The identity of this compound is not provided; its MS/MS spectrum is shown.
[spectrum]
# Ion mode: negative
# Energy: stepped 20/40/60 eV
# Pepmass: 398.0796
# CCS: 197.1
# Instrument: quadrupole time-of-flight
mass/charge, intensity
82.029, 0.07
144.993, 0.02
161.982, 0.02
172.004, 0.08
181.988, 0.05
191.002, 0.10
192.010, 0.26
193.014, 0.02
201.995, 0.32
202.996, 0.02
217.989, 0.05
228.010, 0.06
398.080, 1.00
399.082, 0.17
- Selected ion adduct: [M-H]-
- Formula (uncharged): C17H16F3N3O3S
- 2D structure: Cc1cc(CN(C)C(=O)CC2Sc3ccc(C(F)(F)F)cc3NC2=O)no1
